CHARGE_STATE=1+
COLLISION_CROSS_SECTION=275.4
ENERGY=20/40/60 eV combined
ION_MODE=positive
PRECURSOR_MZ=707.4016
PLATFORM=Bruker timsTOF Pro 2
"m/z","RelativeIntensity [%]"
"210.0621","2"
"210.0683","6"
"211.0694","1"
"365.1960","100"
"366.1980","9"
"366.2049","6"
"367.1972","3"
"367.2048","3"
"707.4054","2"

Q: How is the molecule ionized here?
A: [2M+Na]+
Q: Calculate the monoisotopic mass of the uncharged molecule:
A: 342.2056
Q: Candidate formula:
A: C19H26N4O2
Q: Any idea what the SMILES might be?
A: Cc1cccc2nc(CNC(=O)N3CCC(OCC4CC4)CC3)cn12
